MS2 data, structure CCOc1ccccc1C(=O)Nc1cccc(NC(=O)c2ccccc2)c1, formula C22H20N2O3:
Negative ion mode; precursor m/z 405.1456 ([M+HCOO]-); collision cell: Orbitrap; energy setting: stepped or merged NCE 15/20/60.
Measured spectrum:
44.9977 80
93.0339 81
133.0400 109
159.0197 33
211.0868 278
237.0662 85
253.0608 114
359.1398 999
